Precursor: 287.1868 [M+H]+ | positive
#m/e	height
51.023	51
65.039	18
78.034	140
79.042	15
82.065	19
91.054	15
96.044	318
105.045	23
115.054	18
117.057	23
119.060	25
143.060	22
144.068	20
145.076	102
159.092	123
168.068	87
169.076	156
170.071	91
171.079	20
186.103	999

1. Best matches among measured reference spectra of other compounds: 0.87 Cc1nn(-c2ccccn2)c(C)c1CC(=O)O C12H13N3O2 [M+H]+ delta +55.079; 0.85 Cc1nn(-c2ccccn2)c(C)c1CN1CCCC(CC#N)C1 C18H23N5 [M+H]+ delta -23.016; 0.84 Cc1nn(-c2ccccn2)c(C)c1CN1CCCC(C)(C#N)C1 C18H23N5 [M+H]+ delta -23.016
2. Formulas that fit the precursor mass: C8H24ClFN8 (-0.4 ppm), C16H22N4O (+0.6 ppm), C16H30S2 (+2.2 ppm), C13H23FN4O2 (-3.4 ppm)
3. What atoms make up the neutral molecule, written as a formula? C16H22N4O
4. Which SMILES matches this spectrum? Cc1nn(-c2ccccn2)c(C)c1CNCC1CCCO1
5. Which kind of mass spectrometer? Orbitrap ID-X, MSn scans merged into one pseudo-MS2
6. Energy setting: stepped or merged NCE 15/20/40/60
